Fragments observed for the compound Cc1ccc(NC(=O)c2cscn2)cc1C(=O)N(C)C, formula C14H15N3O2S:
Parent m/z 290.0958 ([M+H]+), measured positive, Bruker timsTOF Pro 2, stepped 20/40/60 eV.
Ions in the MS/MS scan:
Ion m/z	72.0444	83.9904	111.9855	184.0635	189.0485	201.0485	217.0439	245.0388	247.0361	272.0856	290.0963
norm. int.	0.079	0.236	1.000	0.026	0.025	0.024	0.098	0.962	0.056	0.029	0.140
